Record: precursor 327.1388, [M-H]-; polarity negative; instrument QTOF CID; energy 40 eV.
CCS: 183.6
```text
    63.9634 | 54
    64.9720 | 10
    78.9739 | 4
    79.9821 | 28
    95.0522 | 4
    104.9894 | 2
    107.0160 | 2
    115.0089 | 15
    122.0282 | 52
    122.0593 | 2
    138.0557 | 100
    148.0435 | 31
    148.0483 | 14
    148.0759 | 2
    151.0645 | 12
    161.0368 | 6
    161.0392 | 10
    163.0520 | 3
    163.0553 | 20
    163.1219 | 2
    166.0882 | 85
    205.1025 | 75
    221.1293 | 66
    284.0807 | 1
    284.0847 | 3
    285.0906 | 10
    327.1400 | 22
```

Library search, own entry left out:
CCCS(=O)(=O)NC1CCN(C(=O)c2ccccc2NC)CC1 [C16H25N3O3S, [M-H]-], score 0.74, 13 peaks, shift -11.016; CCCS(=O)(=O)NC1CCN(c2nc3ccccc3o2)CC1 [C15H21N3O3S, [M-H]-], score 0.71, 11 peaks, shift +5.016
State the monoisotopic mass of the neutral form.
328.1457
Possible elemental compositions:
C15H30ClFS2 (-0.2 ppm), C15H24N2O4S (+1.2 ppm), C12H23ClF2N4O2 (-5.1 ppm), C10H22F2N6O2S (-9.8 ppm); 49 CHNOPSFCl formulas within 10 ppm
Which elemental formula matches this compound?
C15H24N2O4S
Deduced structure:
CCCS(=O)(=O)NC1CCN(C(=O)c2ccoc2CC)CC1
